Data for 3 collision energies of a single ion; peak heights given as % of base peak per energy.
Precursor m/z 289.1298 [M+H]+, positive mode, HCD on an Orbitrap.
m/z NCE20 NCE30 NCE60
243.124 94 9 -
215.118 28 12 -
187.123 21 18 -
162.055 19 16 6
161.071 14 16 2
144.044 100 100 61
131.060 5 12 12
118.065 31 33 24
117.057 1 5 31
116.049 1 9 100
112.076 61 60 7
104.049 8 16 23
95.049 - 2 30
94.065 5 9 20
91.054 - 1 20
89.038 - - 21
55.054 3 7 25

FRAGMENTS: 243.124 C13H15N4O+, 112.076 C6H10NO+, 94.065 C6H8N+, 55.054 C4H7+
FORMULA: C14H16N4O3
SMILES: CC(C)C(NC(=O)c1cn(-c2ccccc2)nn1)C(=O)O
